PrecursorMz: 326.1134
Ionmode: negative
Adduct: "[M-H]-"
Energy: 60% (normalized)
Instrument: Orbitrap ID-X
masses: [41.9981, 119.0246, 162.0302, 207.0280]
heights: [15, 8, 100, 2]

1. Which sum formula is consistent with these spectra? C17H17N3O4
2. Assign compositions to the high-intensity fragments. 162.0302 C7H4N3O2-; 41.9981 CNO-
3. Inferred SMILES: c1(OC)cc(CCn2c(=O)[nH]c3cccnc3c2=O)ccc1OC
